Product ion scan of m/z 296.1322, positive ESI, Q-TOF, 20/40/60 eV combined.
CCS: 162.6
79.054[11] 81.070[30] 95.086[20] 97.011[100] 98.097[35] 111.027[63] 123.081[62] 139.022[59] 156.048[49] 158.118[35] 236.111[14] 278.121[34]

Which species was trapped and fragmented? [M+H]+. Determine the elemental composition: C15H21NO3S. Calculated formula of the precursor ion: C15H22NO3S+. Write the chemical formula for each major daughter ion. 156.048 C7H10NOS+, 139.022 C7H7OS+, 123.081 C8H11O+, 111.027 C6H7S+, 97.011 C5H5S+. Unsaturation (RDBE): 6. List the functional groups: carboxylic acid; amide; thiophene. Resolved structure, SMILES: O=C(O)CC1(NC(=O)CCc2ccsc2)CCCCC1.
